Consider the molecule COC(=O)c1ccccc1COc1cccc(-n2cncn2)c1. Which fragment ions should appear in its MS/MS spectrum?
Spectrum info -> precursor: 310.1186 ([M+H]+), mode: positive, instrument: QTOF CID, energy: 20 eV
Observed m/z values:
119.050	30	C8H7O+
149.060	999	C9H9O2+
161.059	31
162.067	374	C8H8N3O+
176.082	36	C9H10N3O+
278.093	194	C16H12N3O2+
310.119	693	C17H16N3O3+
Collision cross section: 170.6
